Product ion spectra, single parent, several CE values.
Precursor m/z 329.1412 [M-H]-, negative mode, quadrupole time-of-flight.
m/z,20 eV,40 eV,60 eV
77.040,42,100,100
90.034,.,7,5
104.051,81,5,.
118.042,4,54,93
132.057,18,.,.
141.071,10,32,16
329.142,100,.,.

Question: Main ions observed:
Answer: 141.071 C11H9-; 132.057 C7H6N3-; 118.042 C6H4N3-
Question: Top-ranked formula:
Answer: C20H18N4O
Question: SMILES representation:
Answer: O=C(Cn1nnc2ccccc21)NCCc1cccc2ccccc12
